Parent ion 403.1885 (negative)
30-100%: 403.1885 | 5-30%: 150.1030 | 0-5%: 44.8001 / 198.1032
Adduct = [M-H]-
Candidate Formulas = C14H34ClN4O5P (+0.6 ppm), C22H24N6O2 (-0.7 ppm), C14H26ClFN10O (-1.4 ppm); 60 CHNOPSFCl formulas within 5 ppm
Formula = C22H24N6O2
Fragments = 150.1030 C8H12N3-
Smiles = C(=O)(Nc1c2c(nn1C)CCCC2)C(=O)N1CCc2c(cnn2-c2ccccc2)C1
Instrument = Orbitrap ID-X
Collision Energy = NCE 20%
